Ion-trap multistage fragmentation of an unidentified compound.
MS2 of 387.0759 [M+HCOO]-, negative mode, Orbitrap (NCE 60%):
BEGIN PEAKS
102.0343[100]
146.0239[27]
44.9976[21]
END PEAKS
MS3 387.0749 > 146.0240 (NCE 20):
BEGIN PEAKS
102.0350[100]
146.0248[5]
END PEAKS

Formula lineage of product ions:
C19H16ClN2O5- -(C11H12ClNO3)-> C8H4NO2-
Formula	C18H15ClN2O3
Smiles	N#Cc1ccc(C(=O)OCC(=O)NCCc2ccc(Cl)cc2)cc1
